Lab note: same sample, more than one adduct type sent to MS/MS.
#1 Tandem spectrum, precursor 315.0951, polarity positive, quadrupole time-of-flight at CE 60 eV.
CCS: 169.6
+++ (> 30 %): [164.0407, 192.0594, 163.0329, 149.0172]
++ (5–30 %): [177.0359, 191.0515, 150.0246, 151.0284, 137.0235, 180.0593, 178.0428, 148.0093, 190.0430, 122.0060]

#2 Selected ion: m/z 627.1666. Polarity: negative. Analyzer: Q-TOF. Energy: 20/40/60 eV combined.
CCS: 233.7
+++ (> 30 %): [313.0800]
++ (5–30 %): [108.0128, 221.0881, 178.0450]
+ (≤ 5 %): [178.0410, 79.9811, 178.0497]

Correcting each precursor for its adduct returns 314.0878 from 315.0951 as [M+H]+, 314.0869 from 627.1666 as [2M-H]-.
Q: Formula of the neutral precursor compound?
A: C12H18N4O2S2
Q: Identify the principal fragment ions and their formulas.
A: from the [M+H]+ precursor, 192.0594 C9H10N3S+; 164.0407 C8H8N2S+; 163.0329 C8H7N2S+; 150.0246 C7H6N2S+; 149.0172 C7H5N2S+
Q: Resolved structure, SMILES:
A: CCc1cc2c(NCCNS(=O)(=O)CC)ncnc2s1
